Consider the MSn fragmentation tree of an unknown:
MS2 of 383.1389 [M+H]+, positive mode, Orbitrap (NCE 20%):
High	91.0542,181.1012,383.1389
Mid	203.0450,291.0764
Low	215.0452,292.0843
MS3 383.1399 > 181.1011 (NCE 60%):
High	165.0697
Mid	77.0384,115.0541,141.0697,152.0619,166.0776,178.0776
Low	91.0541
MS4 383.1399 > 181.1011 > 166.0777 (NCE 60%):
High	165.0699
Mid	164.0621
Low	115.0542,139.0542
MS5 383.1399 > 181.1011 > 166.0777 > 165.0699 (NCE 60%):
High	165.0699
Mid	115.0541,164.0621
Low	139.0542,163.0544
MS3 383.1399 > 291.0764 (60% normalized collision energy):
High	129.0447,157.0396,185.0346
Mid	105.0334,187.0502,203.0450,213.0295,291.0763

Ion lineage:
C24H19N2O3+ -(C7H8)-> C17H11N2O3+
1. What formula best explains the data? C24H18N2O3
2. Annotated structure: N#Cc1c[nH]c2cc(OCc3ccccc3)c(OCc3ccccc3)cc2c1=O
